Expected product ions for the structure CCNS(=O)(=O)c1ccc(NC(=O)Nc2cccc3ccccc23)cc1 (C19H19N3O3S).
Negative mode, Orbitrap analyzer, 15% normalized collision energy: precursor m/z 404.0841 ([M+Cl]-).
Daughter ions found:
199.054:100 225.033:13 368.106:32[C19H18N3O3S-] 404.084:6
